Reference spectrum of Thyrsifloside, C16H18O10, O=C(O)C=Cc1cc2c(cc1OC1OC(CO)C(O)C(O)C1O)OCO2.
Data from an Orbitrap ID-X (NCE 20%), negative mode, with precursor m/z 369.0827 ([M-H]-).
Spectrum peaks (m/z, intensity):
M/Z,Abund,Ion
207.0292,999,C10H7O5-
163.0400,230,C9H7O3-
369.0805,43,C16H17O10-
89.0243,22,C3H5O3-
59.0137,20,C2H3O2-
